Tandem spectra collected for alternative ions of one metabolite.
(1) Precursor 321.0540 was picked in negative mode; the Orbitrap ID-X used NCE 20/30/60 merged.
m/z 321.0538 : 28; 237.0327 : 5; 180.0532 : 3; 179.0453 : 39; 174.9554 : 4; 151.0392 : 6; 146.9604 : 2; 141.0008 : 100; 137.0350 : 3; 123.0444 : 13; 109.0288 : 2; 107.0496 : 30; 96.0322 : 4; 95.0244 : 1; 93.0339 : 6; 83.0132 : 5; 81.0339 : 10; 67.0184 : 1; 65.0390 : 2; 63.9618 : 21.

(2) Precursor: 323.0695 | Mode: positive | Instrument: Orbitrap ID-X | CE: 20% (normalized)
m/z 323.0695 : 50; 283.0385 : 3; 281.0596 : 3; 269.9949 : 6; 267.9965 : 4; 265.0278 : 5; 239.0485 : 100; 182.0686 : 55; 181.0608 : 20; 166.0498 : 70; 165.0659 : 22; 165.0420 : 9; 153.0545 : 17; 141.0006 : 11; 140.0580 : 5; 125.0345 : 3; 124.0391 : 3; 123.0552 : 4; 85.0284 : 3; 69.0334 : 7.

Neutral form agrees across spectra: 322.0613 from 321.0540 as [M-H]-, 322.0622 from 323.0695 as [M+H]+.
Which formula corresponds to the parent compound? C14H14N2O5S
Annotate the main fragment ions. from the [M-H]- precursor, 179.0453 C8H7N2O3-; 141.0008 C6H5O2S-; 93.0339 C6H5O-; 81.0339 C5H5O-; 63.9618 O2S-
In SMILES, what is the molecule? CC(=NNS(=O)(=O)c1ccccc1)c1c(O)cc(C)oc1=O
